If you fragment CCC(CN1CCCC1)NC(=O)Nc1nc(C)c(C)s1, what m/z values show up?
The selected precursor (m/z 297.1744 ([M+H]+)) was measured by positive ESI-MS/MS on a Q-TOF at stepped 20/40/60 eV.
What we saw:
84.0807|17[C5H10N+] 87.0267|4 96.0808|3[C6H10N+] 97.0890|8[C6H11N+] 124.1127|3[C8H14N+]
126.1284|41[C8H16N+] 127.0876|5[C6H11N2O+] 128.0168|2 129.0485|36[C5H9N2S+] 143.1549|9[C8H19N2+]
155.0280|24[C6H7N2OS+] 169.1341|100[C9H17N2O+] 226.1046|2 297.1748|8[C14H25N4OS+]
